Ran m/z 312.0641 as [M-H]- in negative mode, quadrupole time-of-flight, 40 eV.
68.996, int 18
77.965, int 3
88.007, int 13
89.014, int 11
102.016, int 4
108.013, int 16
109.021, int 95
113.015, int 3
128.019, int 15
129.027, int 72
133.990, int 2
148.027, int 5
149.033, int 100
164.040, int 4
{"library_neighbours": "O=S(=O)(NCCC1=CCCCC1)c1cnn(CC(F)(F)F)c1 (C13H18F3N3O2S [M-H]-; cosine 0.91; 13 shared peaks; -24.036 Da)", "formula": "C10H14F3N3O3S", "rdbe": "4", "smiles": "CC1(NS(=O)(=O)c2cnn(CC(F)(F)F)c2)CCOC1", "name": "N-(3-methyloxolan-3-yl)-1-(2,2,2-trifluoroethyl)-1H-pyrazole-4-sulfonamide"}
